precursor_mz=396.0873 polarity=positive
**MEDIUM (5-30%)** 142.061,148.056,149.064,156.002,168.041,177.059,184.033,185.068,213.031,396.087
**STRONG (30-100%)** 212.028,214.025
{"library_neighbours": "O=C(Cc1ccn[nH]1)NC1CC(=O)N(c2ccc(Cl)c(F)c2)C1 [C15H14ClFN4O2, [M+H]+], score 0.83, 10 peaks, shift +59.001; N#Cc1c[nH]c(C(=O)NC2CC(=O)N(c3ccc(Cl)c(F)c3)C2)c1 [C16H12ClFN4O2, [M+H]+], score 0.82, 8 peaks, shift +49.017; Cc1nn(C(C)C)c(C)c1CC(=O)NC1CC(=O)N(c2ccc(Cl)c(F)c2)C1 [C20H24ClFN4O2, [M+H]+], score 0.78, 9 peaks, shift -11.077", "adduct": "[M+H]+", "neutral_mass": "395.0797", "formula": "C16H15ClFN5O4", "fragments": "212.028 C10H8ClFNO+, 184.033 C9H8ClFN+, 168.041 C6H6N3O3+, 156.002 C7H4ClFN+, 149.064 C9H8FN+, 148.056 C9H7FN+, 142.061 C5H8N3O2+", "smiles": "O=C1NC(=O)C2(CN(C(=O)NC3CC(=O)N(c4ccc(Cl)c(F)c4)C3)C2)N1", "instrument": "Bruker timsTOF Pro 2", "collision_energy": "stepped 20/40/60 eV", "ccs": "191.7"}
